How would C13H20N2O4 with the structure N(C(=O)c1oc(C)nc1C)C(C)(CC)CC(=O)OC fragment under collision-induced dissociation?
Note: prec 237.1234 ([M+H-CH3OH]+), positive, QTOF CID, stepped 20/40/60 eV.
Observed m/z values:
s [above 30% of base peak]: 96.045 / 97.066 / 124.040 / 195.114
m [5-30%]: 141.067
w [below 5%]: 68.050 / 237.123
